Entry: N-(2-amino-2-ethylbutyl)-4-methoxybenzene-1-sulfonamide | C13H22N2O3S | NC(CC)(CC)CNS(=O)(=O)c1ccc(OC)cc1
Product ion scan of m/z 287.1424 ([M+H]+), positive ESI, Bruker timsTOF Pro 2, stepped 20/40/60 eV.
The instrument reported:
strong (>30%): 171.012 [C7H7O3S+]
medium (5-30%): 77.039 [C6H5+] 92.026 [C6H4O+] 107.050 [C7H7O+] 123.045 135.056 188.038 [C7H10NO3S+] 200.038 [C8H10NO3S+] 270.116 [C13H20NO3S+] 287.143 [C13H23N2O3S+]
weak (<5%): 83.086 [C6H11+] 84.082 [C5H10N+] 95.050 [C6H7O+] 99.105 [C6H13N+] 155.017 [C7H7O2S+]
Ion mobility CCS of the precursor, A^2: 169.0
